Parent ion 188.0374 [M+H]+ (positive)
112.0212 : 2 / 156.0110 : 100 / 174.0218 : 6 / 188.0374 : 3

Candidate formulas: C7H9NO3S (-1.0 ppm), C5H3F2N5O (-2.4 ppm), C4H7F2NO5 (+4.8 ppm); 5 CHNOPSFCl formulas within 5 ppm
Formula: C7H9NO3S
Which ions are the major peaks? 174.0218 C6H8NO3S+, 156.0110 C6H6NO2S+
Rings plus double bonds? 4
What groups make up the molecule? carboxylic acid, methoxy, thiazole
Q: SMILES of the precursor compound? COC(C)c1ncc(C(=O)O)s1
Which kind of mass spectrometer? Orbitrap ID-X
CE: NCE 15%
